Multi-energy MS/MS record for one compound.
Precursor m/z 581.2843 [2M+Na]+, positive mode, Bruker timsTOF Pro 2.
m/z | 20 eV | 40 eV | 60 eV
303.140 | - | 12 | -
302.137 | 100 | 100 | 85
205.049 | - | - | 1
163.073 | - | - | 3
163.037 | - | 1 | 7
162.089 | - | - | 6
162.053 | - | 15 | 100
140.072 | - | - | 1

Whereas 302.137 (C15H21NNaO4+) is the most intense fragment under gentle conditions, 162.053 (C7H9NNaO2+) prevails under harsh ones.
{"fragments": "302.137 C15H21NNaO4+, 162.053 C7H9NNaO2+", "formula": "C15H21NO4", "smiles": "CCc1ccc(C(=O)NC2(CC(=O)O)CCCCC2)o1"}
